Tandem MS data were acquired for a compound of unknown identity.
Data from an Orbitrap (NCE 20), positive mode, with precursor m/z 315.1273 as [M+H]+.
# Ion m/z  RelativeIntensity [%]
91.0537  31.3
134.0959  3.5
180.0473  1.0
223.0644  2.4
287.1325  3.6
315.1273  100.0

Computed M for [M+H]+: 315.1273 - 1.0073 = 314.1200
Elemental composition C16H18N4OS (-0.3 ppm, RDBE 10), picked from 23 formulas within 5 ppm.
Fragment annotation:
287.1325 C15H19N4S+, loss of carbon monoxide (CO)
134.0959 C9H12N+, loss of C7H7N3OS
91.0537 C7H7+, loss of C9H12N4OS; benzyl/tropylium
Substructures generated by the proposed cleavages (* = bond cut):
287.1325 *CN(CCN(*)Cc1ccccc1)c1nnc(C2CC2)s1
134.0959 *CCN(*)Cc1ccccc1
91.0537 *Cc1ccccc1
Hit: 1-benzyl-4-(5-cyclopropyl-1,3,4-thiadiazol-2-yl)piperazin-2-one, C16H18N4OS, O=C1CN(c2nnc(C3CC3)s2)CCN1Cc1ccccc1
Isomers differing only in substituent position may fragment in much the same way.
